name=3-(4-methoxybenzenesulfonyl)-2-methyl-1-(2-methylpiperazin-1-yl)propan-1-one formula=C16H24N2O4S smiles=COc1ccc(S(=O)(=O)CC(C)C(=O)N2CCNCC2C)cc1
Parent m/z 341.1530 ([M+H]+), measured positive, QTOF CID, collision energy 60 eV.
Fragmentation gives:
77.039 [12]
92.026 [8]
107.050 [6]
111.998 [6]
123.045 [20]
127.022 [24]
138.014 [8]
155.017 [100]
